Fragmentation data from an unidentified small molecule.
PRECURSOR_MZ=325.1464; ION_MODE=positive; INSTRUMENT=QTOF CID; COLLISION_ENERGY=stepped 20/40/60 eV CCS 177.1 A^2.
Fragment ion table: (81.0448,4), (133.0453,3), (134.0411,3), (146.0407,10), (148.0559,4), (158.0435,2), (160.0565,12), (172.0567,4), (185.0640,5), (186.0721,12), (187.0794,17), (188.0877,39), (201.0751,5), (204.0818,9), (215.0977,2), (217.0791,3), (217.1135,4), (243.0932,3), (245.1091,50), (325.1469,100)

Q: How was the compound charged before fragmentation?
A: [M+H]+
Q: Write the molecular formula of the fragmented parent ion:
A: C18H18FN4O+
Q: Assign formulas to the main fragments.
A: 245.1091 C14H14FN2O+; 188.0877 C12H11FN+; 187.0794 C12H10FN+; 186.0721 C12H9FN+; 160.0565 C10H7FN+
Q: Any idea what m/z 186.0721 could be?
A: C12H9FN+
Q: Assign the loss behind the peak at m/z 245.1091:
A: C4H4N2
Q: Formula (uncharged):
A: C18H17FN4O
Q: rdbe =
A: 12
Q: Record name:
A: 2-cyclopropyl-6-fluoro-N-methyl-N-[(1H-pyrazol-4-yl)methyl]quinoline-4-carboxamide
Q: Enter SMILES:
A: CN(Cc1cn[nH]c1)C(=O)c1cc(C2CC2)nc2ccc(F)cc12
